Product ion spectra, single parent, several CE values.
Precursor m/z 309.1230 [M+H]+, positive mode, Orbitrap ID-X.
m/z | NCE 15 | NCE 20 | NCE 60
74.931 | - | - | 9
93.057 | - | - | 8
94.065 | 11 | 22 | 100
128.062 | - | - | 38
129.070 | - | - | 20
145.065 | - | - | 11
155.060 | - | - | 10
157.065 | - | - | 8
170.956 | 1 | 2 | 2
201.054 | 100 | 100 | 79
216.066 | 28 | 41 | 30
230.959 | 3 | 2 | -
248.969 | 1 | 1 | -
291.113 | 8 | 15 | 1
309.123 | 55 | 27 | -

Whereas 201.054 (C12H9O3+) is the most intense fragment under gentle conditions, 94.065 (C6H8N+) prevails under harsh ones.
Identify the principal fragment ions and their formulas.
291.113 C18H15N2O2+; 216.066 C12H10NO3+; 201.054 C12H9O3+; 145.065 C10H9O+; 129.070 C10H9+; 128.062 C10H8+; 94.065 C6H8N+
MolecularFormula:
C18H16N2O3
2D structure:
O=C(O)c1cccc(-c2ccc(CNCc3cccnc3)o2)c1
